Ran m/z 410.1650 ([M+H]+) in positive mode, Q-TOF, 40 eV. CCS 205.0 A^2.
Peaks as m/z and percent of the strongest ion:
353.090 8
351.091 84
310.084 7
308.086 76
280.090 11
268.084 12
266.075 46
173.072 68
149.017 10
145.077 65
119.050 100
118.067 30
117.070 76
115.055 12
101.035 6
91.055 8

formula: C21H23N5O2S
smiles: c1(-c2cccc(C)c2)nnc(SCC(=O)NC(=O)NC(C)C)n1-c1ccccc1
